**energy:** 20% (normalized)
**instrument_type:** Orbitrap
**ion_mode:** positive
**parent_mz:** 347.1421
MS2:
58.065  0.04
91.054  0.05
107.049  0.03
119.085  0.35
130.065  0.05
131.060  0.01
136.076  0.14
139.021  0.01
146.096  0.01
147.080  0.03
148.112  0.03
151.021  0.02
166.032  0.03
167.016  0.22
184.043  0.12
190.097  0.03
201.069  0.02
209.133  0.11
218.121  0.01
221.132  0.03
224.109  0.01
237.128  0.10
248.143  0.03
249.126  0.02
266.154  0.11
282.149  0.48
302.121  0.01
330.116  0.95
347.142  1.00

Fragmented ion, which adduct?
[M+H]+
Monoisotopic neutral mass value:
346.1351
State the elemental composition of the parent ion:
C18H23N2O3S+
Major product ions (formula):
330.116 C18H20NO3S+, 266.154 C18H20NO+, 237.128 C17H17O+, 184.043 C8H10NO2S+, 167.016 C8H7O2S+, 136.076 C8H10NO+, 119.085 C9H11+, 91.054 C7H7+
m/z 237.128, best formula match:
C17H17O+
What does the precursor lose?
H3N (ammonia) to 330.116
Which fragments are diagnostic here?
91.054 = benzyl/tropylium
Give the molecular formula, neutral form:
C18H22N2O3S
Unsaturation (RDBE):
9
functional_groups:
amide, sulfonamide, benzene ring
Assigned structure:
CCC(C(=O)NCCc1ccc(S(N)(=O)=O)cc1)c1ccccc1
